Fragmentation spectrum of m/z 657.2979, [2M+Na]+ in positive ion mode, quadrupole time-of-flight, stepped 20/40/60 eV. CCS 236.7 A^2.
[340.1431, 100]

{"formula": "C17H20FN3O2", "fragments": "340.1431 C17H20FN3NaO2+", "rdbe": "9"}
